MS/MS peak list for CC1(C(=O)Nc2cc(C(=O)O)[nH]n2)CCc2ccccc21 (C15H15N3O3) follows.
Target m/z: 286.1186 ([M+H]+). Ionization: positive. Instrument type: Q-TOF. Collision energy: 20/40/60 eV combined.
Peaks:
91.055 (27, C7H7+), 110.035 (5, C4H4N3O+), 115.055 (3, C9H7+), 116.063 (6, C9H8+), 129.071 (4, C10H9+), 131.086 (85, C10H11+), 268.108 (100, C15H14N3O2+), 286.119 (26, C15H16N3O3+)
